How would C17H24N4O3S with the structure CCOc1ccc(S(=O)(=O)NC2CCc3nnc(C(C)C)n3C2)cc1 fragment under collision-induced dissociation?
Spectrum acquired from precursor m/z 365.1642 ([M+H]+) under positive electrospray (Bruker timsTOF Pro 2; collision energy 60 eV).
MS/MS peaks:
BIG PEAKS, 30-100% at m/z 77.0392 [C6H5+],91.0549 [C7H7+],109.0288,121.0651 [C8H9O+],122.0717 [C6H8N3+],125.0953,138.1031 [C7H12N3+],148.0874 [C8H10N3+],152.1188 [C8H14N3+],164.1192 [C9H14N3+].
MID-SIZE PEAKS, 5-30% at m/z 95.0609 [C5H7N2+],110.0718 [C5H8N3+].
Ion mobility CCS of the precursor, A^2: 188.1
